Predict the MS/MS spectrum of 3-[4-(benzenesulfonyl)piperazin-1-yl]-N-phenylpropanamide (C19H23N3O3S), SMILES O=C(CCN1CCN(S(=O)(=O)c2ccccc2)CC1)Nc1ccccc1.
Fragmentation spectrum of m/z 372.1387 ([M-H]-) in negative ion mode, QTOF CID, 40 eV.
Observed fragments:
ABUNDANT, > 30 % | 141.0015 [C6H5O2S-] / 225.0708 / 156.0122 [C6H6NO2S-]
LESS ABUNDANT, 5–30 % | 146.0596 [C9H8NO-] / 92.0505 [C6H6N-]
LOW ABUNDANCE, ≤ 5 % | 372.1453 / 96.0449 [C5H6NO-] / 131.0360
